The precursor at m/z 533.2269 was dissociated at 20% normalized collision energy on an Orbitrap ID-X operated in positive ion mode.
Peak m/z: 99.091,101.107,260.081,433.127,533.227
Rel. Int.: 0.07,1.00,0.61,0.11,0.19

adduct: [M+H]+
candidate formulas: C20H38FN2O11P (-0.2 ppm), C29H27F3N6O (-0.4 ppm), C21H40O13S (+1.2 ppm), C20H30F2N8O7 (-1.7 ppm), C27H33FN2O8 (-4.6 ppm); 198 CHNOPSFCl formulas within 5 ppm
formula: C29H27F3N6O
precursor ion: C29H28F3N6O+
smiles: Cc1ccc(C(=O)Nc2ccc(CN3CCN(C)CC3)c(C(F)(F)F)c2)cc1C#Cc1cnc2[nH]ncc2c1
